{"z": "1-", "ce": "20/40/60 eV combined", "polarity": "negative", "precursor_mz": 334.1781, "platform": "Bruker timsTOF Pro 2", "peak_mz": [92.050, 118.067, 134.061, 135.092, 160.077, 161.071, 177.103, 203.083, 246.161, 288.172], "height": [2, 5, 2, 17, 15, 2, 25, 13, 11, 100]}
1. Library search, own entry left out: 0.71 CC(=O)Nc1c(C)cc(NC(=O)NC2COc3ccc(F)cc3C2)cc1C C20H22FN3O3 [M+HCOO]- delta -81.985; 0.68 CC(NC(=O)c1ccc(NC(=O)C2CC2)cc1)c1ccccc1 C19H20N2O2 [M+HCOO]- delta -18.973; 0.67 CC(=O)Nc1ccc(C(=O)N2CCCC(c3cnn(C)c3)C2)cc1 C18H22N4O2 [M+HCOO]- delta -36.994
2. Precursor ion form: [M+HCOO]-
3. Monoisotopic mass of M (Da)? 289.1790
4. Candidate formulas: C9H23N9S (+0.6 ppm), C13H24FN3O3 (-0.9 ppm), C16H23N3O2 (+3.0 ppm), C9H20FN9O (+8.3 ppm); 10 CHNOPSFCl formulas within 10 ppm
5. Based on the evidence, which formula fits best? C16H23N3O2
6. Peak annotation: 288.172 C16H22N3O2-; 177.103 C10H13N2O-; 135.092 C8H11N2-
7. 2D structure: CC(=O)Nc1cccc(C(C)NC(=O)NCC2CCC2)c1
